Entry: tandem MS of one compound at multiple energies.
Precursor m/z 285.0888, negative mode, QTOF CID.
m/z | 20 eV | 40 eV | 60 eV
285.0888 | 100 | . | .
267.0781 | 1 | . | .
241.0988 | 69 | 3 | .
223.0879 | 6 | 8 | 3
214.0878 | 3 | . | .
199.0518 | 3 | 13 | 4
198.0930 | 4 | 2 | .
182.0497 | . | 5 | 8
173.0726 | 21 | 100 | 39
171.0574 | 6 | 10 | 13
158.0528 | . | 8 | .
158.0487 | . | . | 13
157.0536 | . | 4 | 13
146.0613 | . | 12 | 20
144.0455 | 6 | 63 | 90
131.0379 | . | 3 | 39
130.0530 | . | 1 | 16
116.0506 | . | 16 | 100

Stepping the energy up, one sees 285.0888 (C15H13N2O4-) lose its lead to 116.0506 (C8H6N-).
Adduct: [M-H]-
Fragments: 241.0988 C14H13N2O2-; 199.0518 C11H7N2O2-; 173.0726 C10H9N2O-; 171.0574 C10H7N2O-; 157.0536 C10H7NO-; 146.0613 C9H8NO-; 144.0455 C9H6NO-; 130.0530 C5H8NO3-
Formula: C15H14N2O4
Smiles: O=C(O)C1CC1C(=O)NCc1cc(=O)[nH]c2ccccc12
